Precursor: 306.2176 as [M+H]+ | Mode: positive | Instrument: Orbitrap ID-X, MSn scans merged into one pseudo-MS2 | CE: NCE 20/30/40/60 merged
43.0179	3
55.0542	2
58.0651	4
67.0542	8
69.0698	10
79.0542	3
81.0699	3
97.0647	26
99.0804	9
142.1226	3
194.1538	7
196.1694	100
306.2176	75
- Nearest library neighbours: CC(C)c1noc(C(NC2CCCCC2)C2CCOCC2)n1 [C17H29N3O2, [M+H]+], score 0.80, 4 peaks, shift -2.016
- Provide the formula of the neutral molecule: C17H27N3O2
- Precursor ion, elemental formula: C17H28N3O2+
- Major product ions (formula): 196.1694 C12H22NO+; 99.0804 C6H11O+; 97.0647 C6H9O+; 69.0698 C5H9+; 67.0542 C5H7+
- Which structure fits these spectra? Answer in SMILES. Cc1cnc(OCC2CCCN(CC3CCOCC3)C2)nc1
